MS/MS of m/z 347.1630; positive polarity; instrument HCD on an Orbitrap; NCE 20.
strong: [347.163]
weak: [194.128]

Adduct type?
[M+H]+
Which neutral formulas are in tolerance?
C18H23ClN4O (-0.9 ppm), C10H25Cl2FN8 (-1.7 ppm), C21H24F2S (-2.8 ppm), C13H23ClF4N4 (+2.8 ppm), C14H24FN4O3P (-3.7 ppm); 33 CHNOPSFCl formulas within 5 ppm
Deduce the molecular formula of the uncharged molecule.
C18H23ClN4O
Fragment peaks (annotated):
194.128 C10H16N3O+
Identify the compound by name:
6-{[4-(2-chlorophenyl)piperazin-1-yl]methyl}-2-(propan-2-yl)-3,4-dihydropyrimidin-4-one
Propose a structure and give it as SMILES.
C1CN(Cc2cc(=O)nc(C(C)C)[nH]2)CCN1c1ccccc1Cl
